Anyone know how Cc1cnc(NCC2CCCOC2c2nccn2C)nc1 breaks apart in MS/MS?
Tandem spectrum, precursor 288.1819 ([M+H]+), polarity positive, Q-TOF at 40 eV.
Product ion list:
# m/z	intensità	assegnazione
167.1184	1.000	C9H15N2O+
122.0716	0.532	C6H8N3+
149.1077	0.190	C9H13N2+
122.0845	0.109	C7H10N2+
121.0764	0.086	C7H9N2+
95.0608	0.073	C5H7N2+
179.1182	0.056	C10H15N2O+
107.0607	0.054	C6H7N2+
93.0450	0.041	C5H5N2+
133.0766	0.033	C8H9N2+
120.0687	0.033	C7H8N2+
134.0839	0.030	C8H10N2+
96.0681	0.029	C5H8N2+
83.0608	0.025	C4H7N2+
147.0922	0.021	C9H11N2+
CCS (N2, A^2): 165.4
